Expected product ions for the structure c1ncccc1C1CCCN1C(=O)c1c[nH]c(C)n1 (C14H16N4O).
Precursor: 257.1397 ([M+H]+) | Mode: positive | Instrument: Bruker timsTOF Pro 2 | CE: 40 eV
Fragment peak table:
BEGIN PEAKS
80.050=6.4
81.046=10.2
106.066=3.5
109.040=100.0
115.055=5.1
117.058=13.3
118.065=5.5
119.073=3.2
120.081=10.1
130.066=16.4
132.081=17.9
147.092=2.1
149.108=13.9
END PEAKS
